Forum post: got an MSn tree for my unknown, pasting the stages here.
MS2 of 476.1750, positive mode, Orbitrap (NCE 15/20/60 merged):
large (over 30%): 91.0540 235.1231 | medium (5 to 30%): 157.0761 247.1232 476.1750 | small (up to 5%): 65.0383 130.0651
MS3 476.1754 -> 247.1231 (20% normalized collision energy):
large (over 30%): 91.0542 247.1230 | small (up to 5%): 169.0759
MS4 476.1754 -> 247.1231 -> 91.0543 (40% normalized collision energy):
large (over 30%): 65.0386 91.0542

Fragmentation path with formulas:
C25H26N5O3S+ -(C8H11N3O3S)-> C17H15N2+ -(C10H8N2)-> C7H7+
1. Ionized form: [M+H]+
2. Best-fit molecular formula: C25H25N5O3S
3. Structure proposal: NS(=O)(=O)c1cccc(CNC(=O)NCc2cn(Cc3ccccc3)nc2-c2ccccc2)c1
